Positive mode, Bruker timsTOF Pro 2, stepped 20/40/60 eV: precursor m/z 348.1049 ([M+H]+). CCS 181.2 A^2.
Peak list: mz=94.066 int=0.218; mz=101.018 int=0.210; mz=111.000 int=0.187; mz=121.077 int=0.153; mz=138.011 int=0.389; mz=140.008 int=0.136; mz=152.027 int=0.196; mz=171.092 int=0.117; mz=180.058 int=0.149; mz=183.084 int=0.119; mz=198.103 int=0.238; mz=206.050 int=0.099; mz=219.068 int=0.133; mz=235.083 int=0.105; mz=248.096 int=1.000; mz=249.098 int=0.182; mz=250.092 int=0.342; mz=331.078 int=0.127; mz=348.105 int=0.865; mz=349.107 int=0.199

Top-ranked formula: C16H18ClN5S
Report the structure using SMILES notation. Cc1nnc(CNc2cnn(-c3ccccc3Cl)c2C(C)C)s1
